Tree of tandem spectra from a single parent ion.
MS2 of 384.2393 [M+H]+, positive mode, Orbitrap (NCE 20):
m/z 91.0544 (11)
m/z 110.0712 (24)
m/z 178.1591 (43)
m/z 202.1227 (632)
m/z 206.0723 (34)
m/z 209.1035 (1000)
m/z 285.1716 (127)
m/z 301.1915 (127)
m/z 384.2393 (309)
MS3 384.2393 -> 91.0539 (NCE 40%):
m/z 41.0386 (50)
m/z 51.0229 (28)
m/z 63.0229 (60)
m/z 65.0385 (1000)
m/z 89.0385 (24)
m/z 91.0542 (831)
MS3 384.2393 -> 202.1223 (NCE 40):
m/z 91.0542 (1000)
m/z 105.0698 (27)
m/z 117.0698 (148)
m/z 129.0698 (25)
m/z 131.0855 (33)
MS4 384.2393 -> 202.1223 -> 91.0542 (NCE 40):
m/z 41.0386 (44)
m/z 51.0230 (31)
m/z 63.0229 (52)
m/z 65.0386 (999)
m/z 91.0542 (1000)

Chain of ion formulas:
C21H30N5O2+ -(C14H23N5O2)-> C7H7+
C21H30N5O2+ -(C8H14N4O)-> C13H16NO+ -(C6H9NO)-> C7H7+
Formula: C21H29N5O2
Smiles: COC1CC(c2nncn2C)N(C(=O)N2CCC(Cc3ccccc3)CC2)C1
Name: 4-benzyl-1-[(2S,4R)-4-methoxy-2-(4-methyl-4H-1,2,4-triazol-3-yl)pyrrolidine-1-carbonyl]piperidine
